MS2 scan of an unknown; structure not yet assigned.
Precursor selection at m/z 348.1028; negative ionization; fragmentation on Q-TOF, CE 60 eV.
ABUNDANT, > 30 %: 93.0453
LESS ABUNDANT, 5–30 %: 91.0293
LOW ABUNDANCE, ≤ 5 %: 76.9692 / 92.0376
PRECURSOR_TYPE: [M-H]-. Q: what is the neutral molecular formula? C16H19N3O4S. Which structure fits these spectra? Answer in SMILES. CCOc1ccc(C(=O)NCCS(=O)(=O)Nc2ccccn2)cc1.
